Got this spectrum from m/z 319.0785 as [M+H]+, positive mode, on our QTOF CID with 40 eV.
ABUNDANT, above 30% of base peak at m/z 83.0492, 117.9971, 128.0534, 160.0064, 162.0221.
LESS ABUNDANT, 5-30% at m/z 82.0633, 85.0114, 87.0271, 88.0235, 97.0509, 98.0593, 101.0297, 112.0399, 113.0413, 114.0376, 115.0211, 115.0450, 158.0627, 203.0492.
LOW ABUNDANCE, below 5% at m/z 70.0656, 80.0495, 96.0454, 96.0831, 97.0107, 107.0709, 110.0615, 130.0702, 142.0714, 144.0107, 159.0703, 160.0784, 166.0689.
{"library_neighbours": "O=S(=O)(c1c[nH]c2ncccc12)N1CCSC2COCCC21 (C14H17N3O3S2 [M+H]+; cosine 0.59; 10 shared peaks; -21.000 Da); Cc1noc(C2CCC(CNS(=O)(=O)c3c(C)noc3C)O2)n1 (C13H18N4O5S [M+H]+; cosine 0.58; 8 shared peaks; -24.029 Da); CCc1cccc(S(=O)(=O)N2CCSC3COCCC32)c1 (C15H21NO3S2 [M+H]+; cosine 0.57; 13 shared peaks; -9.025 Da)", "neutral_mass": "318.0708", "formula": "C12H18N2O4S2", "fragments": "162.0221 C5H8NO3S+, 160.0064 C5H6NO3S+, 83.0492 C5H7O+", "smiles": "Cc1noc(C)c1S(=O)(=O)N1CCSC2COCCC21"}
